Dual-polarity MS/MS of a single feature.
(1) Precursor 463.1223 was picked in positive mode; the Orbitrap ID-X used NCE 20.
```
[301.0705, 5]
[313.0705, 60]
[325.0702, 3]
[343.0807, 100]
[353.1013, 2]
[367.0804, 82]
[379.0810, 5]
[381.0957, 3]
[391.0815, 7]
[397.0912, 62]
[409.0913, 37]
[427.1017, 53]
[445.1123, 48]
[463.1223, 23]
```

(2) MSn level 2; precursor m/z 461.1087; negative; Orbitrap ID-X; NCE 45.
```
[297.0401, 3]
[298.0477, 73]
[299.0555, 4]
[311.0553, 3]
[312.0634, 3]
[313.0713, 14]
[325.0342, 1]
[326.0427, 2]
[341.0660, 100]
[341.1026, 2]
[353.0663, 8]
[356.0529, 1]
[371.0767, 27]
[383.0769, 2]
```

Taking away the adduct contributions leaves 462.1150 from 463.1223 as [M+H]+, 462.1160 from 461.1087 as [M-H]-.
Formula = C22H22O11
Fragments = from the [M-H]- precursor, 371.0767 C19H15O8-; 353.0663 C19H13O7-; 341.0660 C18H13O7-; 313.0713 C17H13O6-; 298.0477 C16H10O6-
Np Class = Shikimates and Phenylpropanoids / Flavonoids / Flavones
Smiles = COc1cc(-c2cc(=O)c3c(O)c(C4OC(CO)C(O)C(O)C4O)c(O)cc3o2)ccc1O
Name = Isoscoparin
Reported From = Isatis tinctoria, Gentiana sino-ornata, Gentiana orbicularis and 4 more
